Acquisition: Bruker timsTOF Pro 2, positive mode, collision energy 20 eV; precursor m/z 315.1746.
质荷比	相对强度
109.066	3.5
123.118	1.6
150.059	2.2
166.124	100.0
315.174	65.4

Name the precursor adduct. [M+H]+
Which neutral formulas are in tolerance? C15H26N2O3S (+2.9 ppm), C14H28ClFO4 (+4.2 ppm), C13H23FN6S (-5.0 ppm), C16H19FN6 (+5.7 ppm), C15H23FN2O4 (+10.0 ppm); 32 CHNOPSFCl formulas within 10 ppm
Predicted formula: C15H26N2O3S
Structure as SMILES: CC1CN(C(=O)NCC2CCCS2(=O)=O)C2CCCCC12
Exam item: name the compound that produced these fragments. N-[(1,1-dioxo-1lambda6-thiolan-2-yl)methyl]-3-methyl-octahydro-1H-indole-1-carboxamide
